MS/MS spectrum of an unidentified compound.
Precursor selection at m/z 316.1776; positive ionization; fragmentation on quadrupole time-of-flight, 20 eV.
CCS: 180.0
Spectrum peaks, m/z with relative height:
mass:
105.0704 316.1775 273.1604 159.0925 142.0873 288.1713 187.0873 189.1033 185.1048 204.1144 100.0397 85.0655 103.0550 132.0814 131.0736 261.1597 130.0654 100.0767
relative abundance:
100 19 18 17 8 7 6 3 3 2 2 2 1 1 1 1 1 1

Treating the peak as [M+H]+ leaves a neutral of 316.1776 - 1.0073 = 315.1703 Da.
The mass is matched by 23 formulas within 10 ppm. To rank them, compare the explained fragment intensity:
C16H21N5O2 +2.5 ppm, 100%
C14H26N3O3P -2.7 ppm, 83%
C11H22ClN9 +5.2 ppm, 83%
C13H22FN5O3 -1.1 ppm, 82%
C15H26ClN3O2 -3.3 ppm, 78%
m/z 142.0873: C7H12NO2+ (C16H21N5O2); unassigned (C11H22ClN9).
C16H21N5O2 explains the most fragment signal, so it is taken as the formula (+2.5 ppm, 9 rings plus double bonds).
My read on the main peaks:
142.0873 C7H12NO2+, loss of C9H10N4
105.0704 C8H9+, loss of C8H13N5O2
Possible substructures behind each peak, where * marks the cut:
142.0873 *CC(=O)NCC1CCCO1
105.0704 *Cc1ccccc1C
Assigned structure C1(CNC(=O)Cn2nnc(Cc3ccccc3C)n2)CCCO1; molecular formula C16H21N5O2.
